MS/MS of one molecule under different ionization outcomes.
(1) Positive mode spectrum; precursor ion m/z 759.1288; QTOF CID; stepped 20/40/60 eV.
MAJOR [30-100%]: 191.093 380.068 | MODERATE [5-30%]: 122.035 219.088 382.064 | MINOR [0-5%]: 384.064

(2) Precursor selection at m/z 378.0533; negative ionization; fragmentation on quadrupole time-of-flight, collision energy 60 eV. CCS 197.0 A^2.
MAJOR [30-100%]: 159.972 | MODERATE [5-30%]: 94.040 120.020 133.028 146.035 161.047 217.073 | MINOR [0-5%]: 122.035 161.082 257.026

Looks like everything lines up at 379.0608 from 759.1288 as [2M+H]+, 379.0606 from 378.0533 as [M-H]- neutral.
Q: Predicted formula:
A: C16H15Cl2N5O2
Q: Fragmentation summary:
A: from the [2M+H]+ precursor, 219.088 C10H11N4O2+, 191.093 C9H11N4O+, 122.035 C5H4N3O+
Q: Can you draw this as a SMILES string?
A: Nc1nccnc1C(=O)N1CCCC1C(=O)Nc1cc(Cl)cc(Cl)c1
Q: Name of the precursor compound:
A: 1-(3-aminopyrazine-2-carbonyl)-N-(3,5-dichlorophenyl)pyrrolidine-2-carboxamide
